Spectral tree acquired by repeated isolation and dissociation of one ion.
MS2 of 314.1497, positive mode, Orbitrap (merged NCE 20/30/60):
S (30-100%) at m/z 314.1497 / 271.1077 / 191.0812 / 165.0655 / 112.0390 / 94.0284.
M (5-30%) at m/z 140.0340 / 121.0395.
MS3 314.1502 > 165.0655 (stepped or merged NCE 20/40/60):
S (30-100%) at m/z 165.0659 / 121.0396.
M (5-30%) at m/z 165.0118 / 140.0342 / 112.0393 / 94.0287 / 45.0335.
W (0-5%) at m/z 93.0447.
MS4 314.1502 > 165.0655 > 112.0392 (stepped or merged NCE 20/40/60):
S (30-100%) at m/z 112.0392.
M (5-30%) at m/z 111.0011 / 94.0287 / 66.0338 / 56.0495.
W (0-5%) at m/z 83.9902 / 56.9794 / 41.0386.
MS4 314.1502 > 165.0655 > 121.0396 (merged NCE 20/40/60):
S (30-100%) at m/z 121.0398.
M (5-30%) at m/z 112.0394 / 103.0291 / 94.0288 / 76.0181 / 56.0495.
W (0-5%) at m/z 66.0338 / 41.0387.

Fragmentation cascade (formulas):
C17H20N3O3+ -(C9H11NO)-> C8H9N2O2+ -(C3H3N)-> C5H6NO2+
C17H20N3O3+ -(C9H11NO)-> C8H9N2O2+ -(C2H4O)-> C6H5N2O+
Question: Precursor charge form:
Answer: [M+H]+
Question: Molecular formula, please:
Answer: C17H19N3O3
Question: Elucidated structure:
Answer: COc1cccc(N2CCN(C(=O)c3cccc(=O)[nH]3)CC2)c1
